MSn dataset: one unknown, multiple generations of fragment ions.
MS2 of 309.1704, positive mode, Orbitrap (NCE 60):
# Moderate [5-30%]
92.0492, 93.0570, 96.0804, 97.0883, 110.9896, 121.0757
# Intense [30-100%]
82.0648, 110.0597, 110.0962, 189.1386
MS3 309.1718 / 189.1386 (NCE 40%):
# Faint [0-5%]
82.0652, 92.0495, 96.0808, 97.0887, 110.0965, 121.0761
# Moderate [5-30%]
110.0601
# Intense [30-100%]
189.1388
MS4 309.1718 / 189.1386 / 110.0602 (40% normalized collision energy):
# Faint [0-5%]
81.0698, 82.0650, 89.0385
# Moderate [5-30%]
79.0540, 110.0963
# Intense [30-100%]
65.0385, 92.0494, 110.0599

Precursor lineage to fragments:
C18H21N4O+, minus C6H4N2O gives C12H17N2+
Q: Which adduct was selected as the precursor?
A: [M+H]+
Q: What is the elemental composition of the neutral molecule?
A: C18H20N4O
Q: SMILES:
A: N#Cc1ccnc(OCC2CCN(Cc3cccnc3)CC2)c1
